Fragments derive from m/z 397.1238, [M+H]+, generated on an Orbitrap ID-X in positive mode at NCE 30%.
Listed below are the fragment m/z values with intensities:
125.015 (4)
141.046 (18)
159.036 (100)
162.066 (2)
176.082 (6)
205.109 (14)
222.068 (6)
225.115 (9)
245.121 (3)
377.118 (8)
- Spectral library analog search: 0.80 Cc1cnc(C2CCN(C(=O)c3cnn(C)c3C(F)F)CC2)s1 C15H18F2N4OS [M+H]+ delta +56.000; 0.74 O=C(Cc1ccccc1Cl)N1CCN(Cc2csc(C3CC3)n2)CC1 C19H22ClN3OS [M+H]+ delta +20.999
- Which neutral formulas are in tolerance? C18H19ClF2N4O2 (+0.2 ppm), C26H17FO3 (+0.9 ppm), C12H21ClN6O7 (+1.3 ppm), C11H19ClF2N10S (-1.6 ppm), C13H28Cl2FN2O4P (+4.4 ppm); 89 CHNOPSFCl formulas within 5 ppm
- Molecular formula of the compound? C18H19ClF2N4O2
- Exercise: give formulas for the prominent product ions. 205.109 C10H13N4O+, 159.036 C6H5F2N2O+, 141.046 C6H6FN2O+
- Which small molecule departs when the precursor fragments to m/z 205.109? C8H7ClF2O
- SMILES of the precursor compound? Cn1cc(C(=O)N2CCN(C(=O)Cc3ccc(Cl)cc3)CC2)c(C(F)F)n1
